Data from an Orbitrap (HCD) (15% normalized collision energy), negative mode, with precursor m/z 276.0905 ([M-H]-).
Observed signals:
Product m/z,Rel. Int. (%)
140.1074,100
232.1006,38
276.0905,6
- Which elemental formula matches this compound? C11H19NO5S
- Assign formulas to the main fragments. 232.1006 C10H18NO3S-; 140.1074 C8H14NO-
- Putative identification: 4-Hexanoyl-1,1-dioxo-1,4-thiazinane-3-carboxylic acid
- Compound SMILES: CCCCCC(=O)N1CCS(=O)(=O)CC1C(=O)O
